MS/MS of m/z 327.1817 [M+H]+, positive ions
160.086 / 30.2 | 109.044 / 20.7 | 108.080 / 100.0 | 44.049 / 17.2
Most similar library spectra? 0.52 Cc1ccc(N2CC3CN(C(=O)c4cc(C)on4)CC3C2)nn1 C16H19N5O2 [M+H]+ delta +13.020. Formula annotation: C18H22N4O2. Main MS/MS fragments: 160.086 C9H10N3+, 108.080 C7H10N+, 44.049 C2H6N+. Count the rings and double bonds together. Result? 10. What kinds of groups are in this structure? amide; alcohol; benzene ring; imidazole. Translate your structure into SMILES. Cc1ccc(C)n1CCC(=O)Nc1ccc2c(c1)nc(CO)n2C. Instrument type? Orbitrap ID-X. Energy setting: NCE 60%.
